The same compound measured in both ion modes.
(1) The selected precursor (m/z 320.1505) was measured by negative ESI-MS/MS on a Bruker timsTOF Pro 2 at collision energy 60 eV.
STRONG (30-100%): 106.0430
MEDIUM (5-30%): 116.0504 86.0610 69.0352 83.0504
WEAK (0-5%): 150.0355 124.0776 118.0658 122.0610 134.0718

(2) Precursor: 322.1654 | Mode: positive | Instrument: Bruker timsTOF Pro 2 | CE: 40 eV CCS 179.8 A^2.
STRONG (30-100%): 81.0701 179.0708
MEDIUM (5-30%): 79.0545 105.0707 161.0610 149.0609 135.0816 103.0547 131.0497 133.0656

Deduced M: 321.1578 from 320.1505 as [M-H]-; 321.1581 from 322.1654 as [M+H]+.
Formula: C17H23NO5
Fragments: from the [M-H]- precursor, 116.0504 C8H6N-; 106.0430 C7H6O-; 86.0610 C4H8NO-; 83.0504 C5H7O-; 69.0352 C4H5O-
Name: 4-{2-[(4-hydroxycyclohexyl)formamido]ethyl}-3-methoxybenzoic acid
Smiles: COc1cc(C(=O)O)ccc1CCNC(=O)C1CCC(O)CC1
